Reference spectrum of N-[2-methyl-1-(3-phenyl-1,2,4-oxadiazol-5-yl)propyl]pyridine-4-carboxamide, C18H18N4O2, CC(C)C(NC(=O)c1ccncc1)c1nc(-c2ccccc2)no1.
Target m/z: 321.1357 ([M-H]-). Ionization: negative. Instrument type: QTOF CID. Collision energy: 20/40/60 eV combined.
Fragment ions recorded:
strong (>30%): 78.0355 121.0409 175.0880 218.0933 321.1371
medium (5-30%): 132.0334 172.0518 191.0829
weak (<5%): 122.0243 139.0501
